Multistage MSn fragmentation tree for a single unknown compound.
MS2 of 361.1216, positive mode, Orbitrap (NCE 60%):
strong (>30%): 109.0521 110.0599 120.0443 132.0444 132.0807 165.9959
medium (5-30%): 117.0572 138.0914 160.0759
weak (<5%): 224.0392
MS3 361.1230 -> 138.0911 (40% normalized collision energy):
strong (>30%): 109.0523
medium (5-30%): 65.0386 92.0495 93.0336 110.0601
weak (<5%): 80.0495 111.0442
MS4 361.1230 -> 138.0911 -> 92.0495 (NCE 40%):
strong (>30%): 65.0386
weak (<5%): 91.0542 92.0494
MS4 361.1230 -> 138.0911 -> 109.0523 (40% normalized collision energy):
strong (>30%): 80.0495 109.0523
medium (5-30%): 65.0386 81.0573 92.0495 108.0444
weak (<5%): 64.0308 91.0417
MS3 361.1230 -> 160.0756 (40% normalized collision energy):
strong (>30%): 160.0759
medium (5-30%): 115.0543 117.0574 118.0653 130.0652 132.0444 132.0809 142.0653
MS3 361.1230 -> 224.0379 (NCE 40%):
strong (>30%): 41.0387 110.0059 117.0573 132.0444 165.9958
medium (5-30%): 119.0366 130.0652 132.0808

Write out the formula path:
C18H21N2O4S+ -(C10H9NO3S)-> C8H12NO+ -(C2H6O)-> C6H6N+
C18H21N2O4S+ -(C10H9NO3S)-> C8H12NO+ -(C2H5)-> C6H7NO+
C18H21N2O4S+ -(C8H11NO)-> C10H10NO3S+
Q: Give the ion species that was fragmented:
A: [M+H]+
Q: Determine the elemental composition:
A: C18H20N2O4S
Q: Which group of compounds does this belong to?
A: Anilides
Q: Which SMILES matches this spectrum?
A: S(=O)(=O)(Nc1ccccc1C(=O)Nc1ccccc1OCC)C1CC1
